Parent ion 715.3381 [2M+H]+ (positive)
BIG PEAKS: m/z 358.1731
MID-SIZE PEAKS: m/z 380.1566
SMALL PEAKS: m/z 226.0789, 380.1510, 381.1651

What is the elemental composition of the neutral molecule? C20H21F2N3O. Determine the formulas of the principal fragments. 358.1731 C20H22F2N3O+; 226.0789 C10H10F2N3O+. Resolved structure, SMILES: CCc1ccc(C(C)NC(=O)c2ccc3c(c2)nc(C(F)F)n3C)cc1. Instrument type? Bruker timsTOF Pro 2. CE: 20 eV. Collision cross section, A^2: 267.5.
